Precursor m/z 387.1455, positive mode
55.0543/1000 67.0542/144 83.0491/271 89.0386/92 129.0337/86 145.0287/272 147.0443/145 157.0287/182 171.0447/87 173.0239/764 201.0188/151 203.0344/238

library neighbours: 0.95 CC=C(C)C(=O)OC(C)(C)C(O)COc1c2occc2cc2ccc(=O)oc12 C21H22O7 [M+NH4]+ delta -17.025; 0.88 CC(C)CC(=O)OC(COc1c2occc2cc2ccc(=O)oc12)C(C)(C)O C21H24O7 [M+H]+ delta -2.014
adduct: [M+H]+
candidate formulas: C16H32Cl2N2S2 (-0.4 ppm), C20H23N2O4P (-3.4 ppm), C21H22O7 (+4.3 ppm); 62 CHNOPSFCl formulas within 5 ppm
formula: C21H22O7
fragments: 203.0344 C11H7O4+, 201.0188 C11H5O4+, 173.0239 C10H5O3+, 171.0447 C11H7O2+, 157.0287 C10H5O2+, 83.0491 C5H7O+, 67.0542 C5H7+, 55.0543 C4H7+
name: Tomasin
smiles: CC=C(C)C(=O)OC(COc1c2occc2cc2ccc(=O)oc12)C(C)(C)O
instrument: Orbitrap ID-X
collision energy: NCE 60
